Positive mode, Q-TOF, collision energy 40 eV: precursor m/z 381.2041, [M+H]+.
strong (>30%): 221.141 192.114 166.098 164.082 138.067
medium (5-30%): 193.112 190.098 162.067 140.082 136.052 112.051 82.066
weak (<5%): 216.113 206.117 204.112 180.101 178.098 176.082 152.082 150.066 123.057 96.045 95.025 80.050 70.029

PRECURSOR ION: C20H25N6O2+
FORMULA: C20H24N6O2
RDBE: 12
GROUPS: tertiary amine, aniline nitrogen, benzene ring, piperazine, pyrimidine
SMILES: CCOc1ccnc(N2CCN(Cc3nc4ccccc4c(=O)n3C)CC2)n1
